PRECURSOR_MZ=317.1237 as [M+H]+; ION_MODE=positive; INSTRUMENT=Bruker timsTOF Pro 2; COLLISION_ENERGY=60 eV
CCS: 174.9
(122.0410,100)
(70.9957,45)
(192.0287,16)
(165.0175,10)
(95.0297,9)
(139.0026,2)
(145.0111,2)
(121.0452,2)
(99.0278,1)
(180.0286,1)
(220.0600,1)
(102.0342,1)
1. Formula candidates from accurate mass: C12H20ClF3N2O2 (-0.4 ppm), C9H17N8O3P (+1.0 ppm), C16H17FN4S (+2.0 ppm); 52 CHNOPSFCl formulas within 10 ppm
2. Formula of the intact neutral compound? C16H17FN4S
3. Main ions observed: 192.0287 C10H7FNS+, 95.0297 C6H4F+
4. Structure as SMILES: CC(Cn1cccn1)NCc1csc(-c2ccc(F)cc2)n1
